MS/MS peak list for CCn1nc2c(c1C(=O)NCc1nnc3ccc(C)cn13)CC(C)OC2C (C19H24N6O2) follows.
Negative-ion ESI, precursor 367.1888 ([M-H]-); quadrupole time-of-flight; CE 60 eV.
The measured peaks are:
80.050 [6]
92.049 [2] C6H6N-
105.045 [8] C6H5N2-
107.062 [100] C6H7N2-
132.057 [90] C7H6N3-
151.087 [14] C8H11N2O-
151.092 [2]
